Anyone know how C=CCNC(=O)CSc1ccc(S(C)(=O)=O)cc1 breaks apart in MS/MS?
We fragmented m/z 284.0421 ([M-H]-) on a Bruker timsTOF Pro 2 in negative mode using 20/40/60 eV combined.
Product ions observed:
{(78.986,20) (CH3O2S-);(91.044,2);(122.019,34) (C7H6S-);(123.997,4) (C6H4OS-);(135.998,9) (C7H4OS-);(137.005,6);(139.994,12) (C6H4O2S-);(155.006,4);(155.015,8);(170.028,10);(186.990,20) (C7H7O2S2-);(198.990,4) (C8H7O2S2-);(201.005,100) (C8H9O2S2-);(226.986,6) (C9H7O3S2-);(284.045,4) (C12H14NO3S2-)}
Collision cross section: 169.4
